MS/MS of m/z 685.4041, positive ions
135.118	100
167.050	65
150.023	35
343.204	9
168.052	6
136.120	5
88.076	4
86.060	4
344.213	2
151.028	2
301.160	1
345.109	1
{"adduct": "[2M+H]+", "neutral_mass": "342.1977", "formula": "C17H30N2O3S", "fragments": "343.204 C17H31N2O3S+; 150.023 C4H8NO3S+; 135.118 C10H15+; 88.076 C4H10NO+; 86.060 C4H8NO+", "smiles": "CCC(NS(=O)(=O)N1CCOCC1)C12CC3CC(CC(C3)C1)C2", "instrument": "Bruker timsTOF Pro 2", "collision_energy": "60 eV", "ccs": "253.7"}
